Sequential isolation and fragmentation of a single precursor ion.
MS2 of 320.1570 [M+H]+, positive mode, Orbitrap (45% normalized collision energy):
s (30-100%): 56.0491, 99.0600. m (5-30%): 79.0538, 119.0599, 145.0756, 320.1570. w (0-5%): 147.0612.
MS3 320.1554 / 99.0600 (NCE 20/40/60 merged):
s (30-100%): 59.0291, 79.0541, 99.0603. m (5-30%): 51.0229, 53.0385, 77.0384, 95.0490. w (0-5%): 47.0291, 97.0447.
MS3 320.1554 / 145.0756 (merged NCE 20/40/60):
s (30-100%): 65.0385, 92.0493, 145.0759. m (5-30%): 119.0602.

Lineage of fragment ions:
C17H20F2N3O+, minus C11H12FN3O gives C6H8F+
C17H20F2N3O+, minus C8H11F2NO gives C9H9N2+
1. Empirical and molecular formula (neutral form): C17H19F2N3O
2. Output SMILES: O=C(C1CCC(F)(F)CC1)N1CC(n2cnc3ccccc32)C1
